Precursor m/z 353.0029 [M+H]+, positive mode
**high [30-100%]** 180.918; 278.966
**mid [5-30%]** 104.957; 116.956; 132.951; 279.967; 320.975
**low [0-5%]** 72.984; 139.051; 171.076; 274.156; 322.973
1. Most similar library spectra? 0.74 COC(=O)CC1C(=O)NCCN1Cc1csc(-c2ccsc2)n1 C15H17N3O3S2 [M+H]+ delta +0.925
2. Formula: C11H13ClN2O5S2
3. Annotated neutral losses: CH4O (methanol) to 320.975
4. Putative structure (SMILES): COC(=O)CC1C(=O)NCCN1S(=O)(=O)c1ccc(Cl)s1
5. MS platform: Bruker timsTOF Pro 2
6. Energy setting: 20/40/60 eV combined
7. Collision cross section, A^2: 170.5
